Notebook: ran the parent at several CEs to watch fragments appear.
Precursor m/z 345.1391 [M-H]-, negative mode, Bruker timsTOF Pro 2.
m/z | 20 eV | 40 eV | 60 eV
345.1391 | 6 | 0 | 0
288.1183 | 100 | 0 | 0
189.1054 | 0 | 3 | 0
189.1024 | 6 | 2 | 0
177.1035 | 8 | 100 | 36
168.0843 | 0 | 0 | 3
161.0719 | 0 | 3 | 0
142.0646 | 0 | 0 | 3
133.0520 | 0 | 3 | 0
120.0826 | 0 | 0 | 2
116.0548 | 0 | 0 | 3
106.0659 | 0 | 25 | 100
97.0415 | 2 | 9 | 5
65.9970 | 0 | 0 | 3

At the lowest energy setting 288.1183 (C15H18N3OS-) is the base peak; at the highest, 106.0659 (C7H8N-) is.
What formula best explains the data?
C17H22N4O2S
Structure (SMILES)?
CCNC(=O)c1ccc(NCc2csc(CC(=O)NC)n2)c(C)c1
